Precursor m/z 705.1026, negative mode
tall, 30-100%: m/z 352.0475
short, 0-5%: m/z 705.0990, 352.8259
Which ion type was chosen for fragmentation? [2M-H]-. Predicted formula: C13H14F3NO5S. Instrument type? Bruker timsTOF Pro 2. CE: 20 eV. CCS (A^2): 235.2.
